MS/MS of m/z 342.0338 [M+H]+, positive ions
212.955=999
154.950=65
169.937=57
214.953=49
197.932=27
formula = C14H16BrNO4
smiles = COc1cc(Br)ccc1C(=O)N1CCC(C)(C(=O)O)C1
instrument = Bruker timsTOF Pro 2
collision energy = 40 eV
ccs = 168.4
